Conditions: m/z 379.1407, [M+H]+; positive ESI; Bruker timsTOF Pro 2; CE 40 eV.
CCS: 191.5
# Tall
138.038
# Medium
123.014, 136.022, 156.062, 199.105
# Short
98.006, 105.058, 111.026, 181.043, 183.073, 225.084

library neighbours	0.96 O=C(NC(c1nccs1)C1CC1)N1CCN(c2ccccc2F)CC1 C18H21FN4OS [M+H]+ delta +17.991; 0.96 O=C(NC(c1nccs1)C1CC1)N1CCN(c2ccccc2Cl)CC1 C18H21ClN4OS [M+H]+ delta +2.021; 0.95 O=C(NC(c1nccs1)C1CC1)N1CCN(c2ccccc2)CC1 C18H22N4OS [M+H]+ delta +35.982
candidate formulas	C17H27FO4S2 (-0.1 ppm), C18H20F2N4OS (+2.2 ppm), C23H17F3N2 (-2.5 ppm), C11H17F3N10S (+6.3 ppm), C9H24ClFN8O3S (-8.0 ppm); 127 CHNOPSFCl formulas within 10 ppm
formula	C18H20F2N4OS
fragments	199.105 C10H13F2N2+, 156.062 C8H8F2N+, 138.038 C7H8NS+, 136.022 C7H6NS+
smiles	O=C(NC(c1nccs1)C1CC1)N1CCN(c2cc(F)ccc2F)CC1
